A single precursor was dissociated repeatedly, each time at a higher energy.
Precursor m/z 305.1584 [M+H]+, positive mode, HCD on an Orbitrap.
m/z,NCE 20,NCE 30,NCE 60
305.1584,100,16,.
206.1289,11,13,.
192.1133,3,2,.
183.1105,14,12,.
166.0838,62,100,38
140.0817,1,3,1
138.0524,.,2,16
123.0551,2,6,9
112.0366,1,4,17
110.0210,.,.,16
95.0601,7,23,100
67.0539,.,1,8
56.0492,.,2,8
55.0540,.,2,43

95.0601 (C5H7N2+) becomes the base peak at high energy, while 305.1584 (C13H20F3N4O+) holds that role at low energy.
{"fragments": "206.1289 C11H16N3O+; 183.1105 C7H14F3N2+; 166.0838 C7H11F3N+; 138.0524 C5H7F3N+; 112.0366 C3H5F3N+; 110.0210 C3H3F3N+; 95.0601 C5H7N2+; 55.0540 C4H7+", "formula": "C13H19F3N4O", "smiles": "Cn1cc(CC(=O)NC2CCN(CC(F)(F)F)CC2)cn1"}
